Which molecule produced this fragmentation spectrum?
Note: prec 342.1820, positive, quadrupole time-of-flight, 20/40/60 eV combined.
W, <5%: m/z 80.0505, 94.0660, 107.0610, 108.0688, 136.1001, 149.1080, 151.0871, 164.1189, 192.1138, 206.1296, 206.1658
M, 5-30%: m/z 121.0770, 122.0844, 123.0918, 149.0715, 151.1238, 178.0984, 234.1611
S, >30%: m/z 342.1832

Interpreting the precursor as [M+H]+ gives M = 342.1820 - 1.0073, i.e. 341.1747 Da.
Formula: C19H23N3O3, +2.3 ppm, RDBE 10 (one of 41 candidates at 10 ppm).
Which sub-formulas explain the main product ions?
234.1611 C13H20N3O+, loss of C6H4O2
178.0984 C9H12N3O+, loss of C10H12O2
149.0715 C8H9N2O+, loss of C11H15NO2
123.0918 C7H11N2+, loss of C12H13NO3
122.0844 C7H10N2+, loss of C12H14NO3
121.0770 C7H9N2+, loss of C12H15NO3
94.0660 C6H8N+, loss of C13H16N2O3
Which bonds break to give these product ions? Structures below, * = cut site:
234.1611 *CC(*)CN(CC)C(=O)c1ccnc(N(C)C)c1
149.0715 *C(=O)c1ccnc(N(C)C)c1
123.0918 *c1ccnc(N(C)C)c1
122.0844 *c1ccnc(N(C)C)c1
What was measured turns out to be CCN(CC1COc2ccccc2O1)C(=O)c1ccnc(N(C)C)c1, i.e. C19H23N3O3.
